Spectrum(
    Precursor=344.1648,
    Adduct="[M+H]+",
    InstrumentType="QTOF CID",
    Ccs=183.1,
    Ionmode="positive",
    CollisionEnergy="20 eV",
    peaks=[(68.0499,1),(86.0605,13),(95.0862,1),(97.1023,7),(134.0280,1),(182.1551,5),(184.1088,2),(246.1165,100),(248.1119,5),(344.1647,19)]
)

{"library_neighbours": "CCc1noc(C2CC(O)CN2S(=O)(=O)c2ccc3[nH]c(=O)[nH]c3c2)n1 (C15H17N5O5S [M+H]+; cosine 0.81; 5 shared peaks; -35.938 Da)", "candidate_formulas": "C15H25N3O4S (+2.8 ppm), C17H23F2NO4 (-5.8 ppm), C14H24F3NO5 (-9.1 ppm); 52 CHNOPSFCl formulas within 10 ppm", "formula": "C15H25N3O4S", "smiles": "CCc1noc(C2CC(O)CN2S(=O)(=O)CC2CCCCC2)n1"}
